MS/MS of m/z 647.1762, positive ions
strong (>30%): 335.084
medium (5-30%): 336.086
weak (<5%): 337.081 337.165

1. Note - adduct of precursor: [2M+Na]+
2. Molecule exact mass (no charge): 312.0932
3. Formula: C17H16N2O2S
4. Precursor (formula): C34H32N4NaO4S2+
5. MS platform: Bruker timsTOF Pro 2
6. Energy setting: 40 eV
7. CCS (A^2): 247.7
